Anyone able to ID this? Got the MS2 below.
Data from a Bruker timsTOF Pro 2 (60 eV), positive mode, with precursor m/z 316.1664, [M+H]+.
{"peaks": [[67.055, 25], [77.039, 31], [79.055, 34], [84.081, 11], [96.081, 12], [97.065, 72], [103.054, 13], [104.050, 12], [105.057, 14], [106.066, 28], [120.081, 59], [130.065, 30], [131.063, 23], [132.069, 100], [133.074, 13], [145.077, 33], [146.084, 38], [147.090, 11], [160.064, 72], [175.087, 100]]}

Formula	C17H21N3O3
Smiles	Cc1ccc(NC(=O)C(N)C2CCOCC2)cc1-c1ncco1
